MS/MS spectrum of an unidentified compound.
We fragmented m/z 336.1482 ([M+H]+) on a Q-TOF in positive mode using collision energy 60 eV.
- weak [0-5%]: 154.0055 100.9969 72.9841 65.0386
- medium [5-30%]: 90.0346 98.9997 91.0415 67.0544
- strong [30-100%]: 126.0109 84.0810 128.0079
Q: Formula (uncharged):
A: C17H22ClN3O2
Q: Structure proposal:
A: n1cc(Cl)ccc1CC(=O)NC1(C(=O)NCC2CC2)CCCC1
Q: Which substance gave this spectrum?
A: 1-[2-(5-chloropyridin-2-yl)acetamido]-N-(cyclopropylmethyl)cyclopentane-1-carboxamide
